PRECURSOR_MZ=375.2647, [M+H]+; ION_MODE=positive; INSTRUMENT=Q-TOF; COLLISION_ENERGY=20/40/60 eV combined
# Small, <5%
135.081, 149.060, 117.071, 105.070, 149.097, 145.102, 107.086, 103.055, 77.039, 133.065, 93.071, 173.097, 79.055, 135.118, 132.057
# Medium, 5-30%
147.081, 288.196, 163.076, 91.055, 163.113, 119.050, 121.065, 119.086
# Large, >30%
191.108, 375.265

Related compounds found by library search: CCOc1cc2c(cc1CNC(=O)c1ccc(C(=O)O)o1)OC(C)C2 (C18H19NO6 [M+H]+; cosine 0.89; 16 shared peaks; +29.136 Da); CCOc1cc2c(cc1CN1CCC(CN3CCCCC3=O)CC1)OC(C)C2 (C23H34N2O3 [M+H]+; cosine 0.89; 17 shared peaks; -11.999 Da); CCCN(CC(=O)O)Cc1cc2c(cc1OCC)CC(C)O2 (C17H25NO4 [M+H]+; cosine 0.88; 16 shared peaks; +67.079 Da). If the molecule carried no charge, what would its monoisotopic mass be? 374.2569. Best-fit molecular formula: C22H34N2O3. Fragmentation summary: 288.196 C18H26NO2+; 191.108 C12H15O2+; 147.081 C10H11O+. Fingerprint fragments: 91.055 = benzyl/tropylium. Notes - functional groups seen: tertiary amine, benzene ring, piperidine, morpholine. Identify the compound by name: 4-({1-[(5-ethoxy-2-methyl-2,3-dihydro-1-benzofuran-6-yl)methyl]piperidin-4-yl}methyl)morpholine. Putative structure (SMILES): CCOc1cc2c(cc1CN1CCC(CN3CCOCC3)CC1)OC(C)C2.
